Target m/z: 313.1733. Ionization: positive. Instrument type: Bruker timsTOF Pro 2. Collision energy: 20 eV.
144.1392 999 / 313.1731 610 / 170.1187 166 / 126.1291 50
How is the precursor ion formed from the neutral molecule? [M+H]+. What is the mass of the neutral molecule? 312.1649. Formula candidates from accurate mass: C16H22F2N2O2 (+3.5 ppm), C9H25N6O4P (-4.7 ppm), C19H21FN2O (+7.2 ppm), C12H29N2O3PS (+7.6 ppm), C15H30ClFOS (-9.5 ppm); 28 CHNOPSFCl formulas within 10 ppm. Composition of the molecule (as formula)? C16H22F2N2O2. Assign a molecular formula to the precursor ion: C16H23F2N2O2+. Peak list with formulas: 170.1187 C9H16NO2+, 144.1392 C8H18NO+, 126.1291 C8H16N+. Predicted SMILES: CC(CO)C1CCN(C(=O)NCc2cc(F)ccc2F)CC1.
